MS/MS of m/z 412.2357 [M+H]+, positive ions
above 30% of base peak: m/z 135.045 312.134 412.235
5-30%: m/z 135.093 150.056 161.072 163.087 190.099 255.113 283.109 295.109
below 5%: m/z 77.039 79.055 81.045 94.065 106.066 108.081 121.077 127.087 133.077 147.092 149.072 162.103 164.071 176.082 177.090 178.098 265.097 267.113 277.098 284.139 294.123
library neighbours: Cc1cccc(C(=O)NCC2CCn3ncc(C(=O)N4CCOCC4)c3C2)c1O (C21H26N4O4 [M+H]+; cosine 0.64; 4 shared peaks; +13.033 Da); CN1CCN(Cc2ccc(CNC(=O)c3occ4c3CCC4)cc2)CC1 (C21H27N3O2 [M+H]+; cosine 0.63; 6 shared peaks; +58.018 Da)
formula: C22H29N5O3
precursor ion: C22H30N5O3+
fragments: 312.134 C17H18N3O3+; 190.099 C10H12N3O+; 163.087 C9H11N2O+; 161.072 C9H9N2O+; 135.045 C8H7O2+
smiles: CN1CCN(C(=O)c2cnn3c2CC(CNCc2cccc4c2OCO4)CC3)CC1
instrument: Bruker timsTOF Pro 2
collision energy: 20/40/60 eV combined
ccs: 196.6
